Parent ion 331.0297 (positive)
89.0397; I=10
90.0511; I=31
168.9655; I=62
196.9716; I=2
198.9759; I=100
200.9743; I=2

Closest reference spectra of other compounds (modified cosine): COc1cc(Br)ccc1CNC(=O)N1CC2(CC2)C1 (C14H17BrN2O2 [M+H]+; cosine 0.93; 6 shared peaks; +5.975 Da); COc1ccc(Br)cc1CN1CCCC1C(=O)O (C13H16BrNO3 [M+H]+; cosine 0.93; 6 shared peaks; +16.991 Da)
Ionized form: [M+H]+
Give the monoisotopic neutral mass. 330.0215
Which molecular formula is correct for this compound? C12H15BrN2O4
Assign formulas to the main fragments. 198.9759 C8H8BrO+; 168.9655 C7H6Br+; 89.0397 C7H5+
double_bond_equivalents: 6
Any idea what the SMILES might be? COc1cc(Br)ccc1CNC(=O)NCCC(=O)O
Instrument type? Bruker timsTOF Pro 2
Which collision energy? stepped 20/40/60 eV
CCS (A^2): 166.6
